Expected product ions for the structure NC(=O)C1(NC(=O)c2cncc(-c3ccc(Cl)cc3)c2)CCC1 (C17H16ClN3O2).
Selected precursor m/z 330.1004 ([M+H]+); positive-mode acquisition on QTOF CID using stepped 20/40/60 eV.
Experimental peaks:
152.051 ... 3 "C11H6N+"
153.058 ... 6 "C11H7N+"
154.066 ... 19 "C11H8N+"
161.015 ... 3
188.027 ... 22 "C11H7ClN+"
189.034 ... 81
216.021 ... 12 "C12H7ClNO+"
232.053 ... 2
233.049 ... 3 "C12H10ClN2O+"
240.057 ... 2
241.054 ... 5 "C14H10ClN2+"
242.063 ... 4
257.048 ... 34 "C14H10ClN2O+"
268.053 ... 2 "C16H11ClNO+"
270.056 ... 7 "C15H11ClN2O+"
285.079 ... 100 "C16H14ClN2O+"
313.074 ... 8 "C17H14ClN2O2+"
330.101 ... 28 "C17H17ClN3O2+"
CCS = 186.1
